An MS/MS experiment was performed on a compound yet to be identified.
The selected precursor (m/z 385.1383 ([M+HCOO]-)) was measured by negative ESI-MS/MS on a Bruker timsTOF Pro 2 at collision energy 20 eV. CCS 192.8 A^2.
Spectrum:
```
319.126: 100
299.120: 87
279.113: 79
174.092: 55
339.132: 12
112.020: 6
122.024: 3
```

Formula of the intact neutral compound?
C17H19F3N2O2
SMILES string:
NC(=O)C1CN(C(=O)C2(Cc3ccccc3)CC2)CC1C(F)(F)F
